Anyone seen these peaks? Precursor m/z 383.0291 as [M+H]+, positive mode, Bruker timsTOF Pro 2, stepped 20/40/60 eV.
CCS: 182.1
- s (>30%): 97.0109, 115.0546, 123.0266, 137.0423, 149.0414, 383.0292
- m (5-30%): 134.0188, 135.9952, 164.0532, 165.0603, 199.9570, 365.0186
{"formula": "C16H15ClN2O3S2", "smiles": "N#Cc1cc(Cl)ccc1S(=O)(=O)N1CC(CO)C(c2ccsc2)C1"}
